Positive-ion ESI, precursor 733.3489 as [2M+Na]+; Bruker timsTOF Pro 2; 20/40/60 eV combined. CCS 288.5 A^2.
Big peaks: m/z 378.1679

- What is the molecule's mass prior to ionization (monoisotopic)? 355.1784
- Suggest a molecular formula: C21H25NO4
- What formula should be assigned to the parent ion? C42H50N2NaO8+
